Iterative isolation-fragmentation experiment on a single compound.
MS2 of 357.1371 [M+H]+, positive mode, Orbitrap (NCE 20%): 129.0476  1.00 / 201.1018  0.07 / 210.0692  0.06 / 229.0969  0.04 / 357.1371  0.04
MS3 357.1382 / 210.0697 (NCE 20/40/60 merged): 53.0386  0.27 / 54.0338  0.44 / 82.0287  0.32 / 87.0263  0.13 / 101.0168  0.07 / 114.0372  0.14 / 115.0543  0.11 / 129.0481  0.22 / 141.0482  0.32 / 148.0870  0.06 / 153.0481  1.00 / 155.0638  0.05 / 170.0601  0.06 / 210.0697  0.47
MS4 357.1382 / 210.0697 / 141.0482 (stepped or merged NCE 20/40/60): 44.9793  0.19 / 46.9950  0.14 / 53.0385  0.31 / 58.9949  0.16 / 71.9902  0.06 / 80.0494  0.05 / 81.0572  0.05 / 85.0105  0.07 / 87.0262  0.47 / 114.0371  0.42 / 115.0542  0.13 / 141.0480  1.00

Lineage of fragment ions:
C18H21N4O2S+, minus C9H9NO gives C9H12N3OS+, minus C3H3NO gives C6H9N2S+
What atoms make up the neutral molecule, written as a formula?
C18H20N4O2S
Canonical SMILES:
CC(=O)NC(Cc1c[nH]c2ccccc12)C(=O)Nc1nc(C)c(C)s1
